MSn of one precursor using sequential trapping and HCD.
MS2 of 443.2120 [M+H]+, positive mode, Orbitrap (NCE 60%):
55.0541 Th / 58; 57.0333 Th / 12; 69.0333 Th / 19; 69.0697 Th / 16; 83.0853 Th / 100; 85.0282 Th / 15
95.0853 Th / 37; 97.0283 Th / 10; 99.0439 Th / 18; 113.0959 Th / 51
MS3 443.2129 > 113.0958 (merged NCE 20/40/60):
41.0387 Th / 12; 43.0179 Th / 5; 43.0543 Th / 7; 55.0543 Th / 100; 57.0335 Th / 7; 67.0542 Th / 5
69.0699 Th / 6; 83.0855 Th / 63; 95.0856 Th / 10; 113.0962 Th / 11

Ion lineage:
C18H35O12+ -(C11H22O11)-> C7H13O+
1. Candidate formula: C18H34O12
2. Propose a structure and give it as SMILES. CC(C)C(O)(CO)CCOC1OC(COC2OCC(O)(CO)C2O)C(O)C(O)C1O
